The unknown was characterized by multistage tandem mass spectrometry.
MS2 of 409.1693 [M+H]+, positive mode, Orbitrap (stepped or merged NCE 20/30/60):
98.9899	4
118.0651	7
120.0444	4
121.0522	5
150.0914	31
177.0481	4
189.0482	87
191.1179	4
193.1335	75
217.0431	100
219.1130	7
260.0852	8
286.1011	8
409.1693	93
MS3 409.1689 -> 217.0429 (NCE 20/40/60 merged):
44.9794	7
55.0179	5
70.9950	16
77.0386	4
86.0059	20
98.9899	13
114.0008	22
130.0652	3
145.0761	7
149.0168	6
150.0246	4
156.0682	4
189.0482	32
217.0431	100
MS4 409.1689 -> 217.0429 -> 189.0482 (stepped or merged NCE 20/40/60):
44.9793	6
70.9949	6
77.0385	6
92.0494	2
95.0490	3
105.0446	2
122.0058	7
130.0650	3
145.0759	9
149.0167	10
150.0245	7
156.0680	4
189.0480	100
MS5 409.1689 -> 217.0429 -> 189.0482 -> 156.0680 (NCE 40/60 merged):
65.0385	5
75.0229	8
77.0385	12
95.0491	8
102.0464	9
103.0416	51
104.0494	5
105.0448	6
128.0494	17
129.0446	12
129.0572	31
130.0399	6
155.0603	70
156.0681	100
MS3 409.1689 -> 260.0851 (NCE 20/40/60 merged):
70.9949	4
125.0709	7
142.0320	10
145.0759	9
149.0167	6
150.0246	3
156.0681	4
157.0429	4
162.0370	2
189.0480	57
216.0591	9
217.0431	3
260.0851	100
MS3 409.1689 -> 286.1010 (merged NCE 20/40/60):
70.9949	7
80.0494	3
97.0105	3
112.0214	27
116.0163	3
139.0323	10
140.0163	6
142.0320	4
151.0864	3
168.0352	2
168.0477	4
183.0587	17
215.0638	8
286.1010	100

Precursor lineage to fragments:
C22H25N4O2S+ -(C11H16N2O)-> C11H9N2OS+ -(CO)-> C10H9N2S+ -(HS)-> C10H8N2+
C22H25N4O2S+ -(C9H11NO)-> C13H14N3OS+
C22H25N4O2S+ -(C7H9NO)-> C15H16N3OS+
Formula	C22H24N4O2S
Smiles	COc1ccccc1N1CCN(C(=O)Cc2csc(Nc3ccccc3)n2)CC1
